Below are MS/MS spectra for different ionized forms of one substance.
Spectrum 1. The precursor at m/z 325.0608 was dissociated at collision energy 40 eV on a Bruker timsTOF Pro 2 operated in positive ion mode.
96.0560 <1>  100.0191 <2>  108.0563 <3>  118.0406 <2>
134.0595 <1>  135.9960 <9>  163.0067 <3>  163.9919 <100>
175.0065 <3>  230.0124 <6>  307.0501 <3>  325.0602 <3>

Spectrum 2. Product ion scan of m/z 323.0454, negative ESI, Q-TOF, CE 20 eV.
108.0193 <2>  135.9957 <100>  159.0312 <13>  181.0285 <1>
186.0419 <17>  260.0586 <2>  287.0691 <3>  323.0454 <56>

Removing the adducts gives 324.0535 from 325.0608 as [M+H]+; 324.0527 from 323.0454 as [M-H]-.
Question: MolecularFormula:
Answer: C15H9ClN6O
Question: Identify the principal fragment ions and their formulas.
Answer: from the [M+H]+ precursor, 230.0124 C11H5ClN3O+, 163.9919 C8H3ClNO+, 163.0067 C8H4ClN2+, 135.9960 C7H3ClN+
Question: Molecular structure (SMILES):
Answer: N#Cc1ccc(Cl)c(C(=O)Nc2cnn(-c3ncccn3)c2)c1
